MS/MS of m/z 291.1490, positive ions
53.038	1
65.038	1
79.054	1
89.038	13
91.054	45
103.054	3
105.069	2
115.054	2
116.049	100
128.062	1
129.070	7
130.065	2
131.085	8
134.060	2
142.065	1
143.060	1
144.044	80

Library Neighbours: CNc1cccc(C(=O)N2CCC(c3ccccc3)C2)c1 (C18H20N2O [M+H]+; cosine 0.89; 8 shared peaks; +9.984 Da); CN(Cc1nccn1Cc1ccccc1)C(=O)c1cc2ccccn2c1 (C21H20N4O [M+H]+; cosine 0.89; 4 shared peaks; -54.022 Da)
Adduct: [M+H]+
Formula: C19H18N2O
Precursor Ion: C19H19N2O+
Fragments: 144.044 C9H6NO+, 116.049 C8H6N+, 91.054 C7H7+
Diagnostic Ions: 91.054 = benzyl/tropylium
Rdbe: 12
Smiles: Cc1c(C#N)cccc1C(=O)N1CCC(c2ccccc2)C1
Name: 2-methyl-3-(3-phenylpyrrolidine-1-carbonyl)benzonitrile
Instrument: Orbitrap ID-X
Collision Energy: NCE 60%
